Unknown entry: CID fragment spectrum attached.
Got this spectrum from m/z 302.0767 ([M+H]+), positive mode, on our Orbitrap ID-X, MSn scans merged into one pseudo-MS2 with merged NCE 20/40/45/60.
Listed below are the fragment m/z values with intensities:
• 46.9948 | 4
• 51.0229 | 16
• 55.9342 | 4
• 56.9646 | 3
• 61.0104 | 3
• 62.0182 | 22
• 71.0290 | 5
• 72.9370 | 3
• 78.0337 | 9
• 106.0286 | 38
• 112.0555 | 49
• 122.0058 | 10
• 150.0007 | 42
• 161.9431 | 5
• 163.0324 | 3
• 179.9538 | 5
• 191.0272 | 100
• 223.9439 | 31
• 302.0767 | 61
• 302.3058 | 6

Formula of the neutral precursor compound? C15H12FN3OS
Structure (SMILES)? c1cc(C(=O)Nc2ccc3sc(C)nc3c2)nc(C)c1F
